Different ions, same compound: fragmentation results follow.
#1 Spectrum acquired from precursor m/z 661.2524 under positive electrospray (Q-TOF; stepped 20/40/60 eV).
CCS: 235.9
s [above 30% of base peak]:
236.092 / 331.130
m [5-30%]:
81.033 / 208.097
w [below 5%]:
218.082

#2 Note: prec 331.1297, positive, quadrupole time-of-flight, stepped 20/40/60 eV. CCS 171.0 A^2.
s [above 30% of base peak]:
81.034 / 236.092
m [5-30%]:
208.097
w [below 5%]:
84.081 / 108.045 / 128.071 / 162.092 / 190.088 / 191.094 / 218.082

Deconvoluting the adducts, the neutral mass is 330.1226 from 661.2524 as [2M+H]+, 330.1224 from 331.1297 as [M+H]+.
State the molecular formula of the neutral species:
C17H18N2O5
Key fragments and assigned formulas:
from the [2M+H]+ precursor, 331.130 C17H19N2O5+, 236.092 C12H14NO4+, 208.097 C11H14NO3+, 81.033 C5H5O+
Canonical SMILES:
O=C(O)C1CCCN(C(=O)c2ccc(Cn3ccccc3=O)o2)C1
Compound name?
1-{5-[(2-oxo-1,2-dihydropyridin-1-yl)methyl]furan-2-carbonyl}piperidine-3-carboxylic acid
